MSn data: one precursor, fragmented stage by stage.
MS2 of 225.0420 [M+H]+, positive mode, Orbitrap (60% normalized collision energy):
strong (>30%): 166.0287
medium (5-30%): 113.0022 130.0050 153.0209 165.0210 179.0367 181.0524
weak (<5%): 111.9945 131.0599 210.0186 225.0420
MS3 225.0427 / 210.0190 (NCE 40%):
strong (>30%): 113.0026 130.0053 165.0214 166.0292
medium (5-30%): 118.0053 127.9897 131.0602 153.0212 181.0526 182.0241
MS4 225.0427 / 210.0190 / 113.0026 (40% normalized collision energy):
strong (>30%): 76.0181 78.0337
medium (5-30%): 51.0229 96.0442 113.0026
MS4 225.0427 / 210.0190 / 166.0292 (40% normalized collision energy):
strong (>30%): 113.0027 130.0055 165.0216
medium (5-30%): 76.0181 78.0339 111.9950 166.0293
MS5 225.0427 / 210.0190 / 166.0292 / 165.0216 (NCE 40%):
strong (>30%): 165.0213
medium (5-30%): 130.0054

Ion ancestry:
C10H10ClN2O2+, minus CH3 gives C9H7ClN2O2+, minus CO2 gives C8H7ClN2+, minus H gives C8H6ClN2+
Anyone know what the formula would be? C10H9ClN2O2. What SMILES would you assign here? CCc1nc2ccc(Cl)cn2c1C(=O)O.
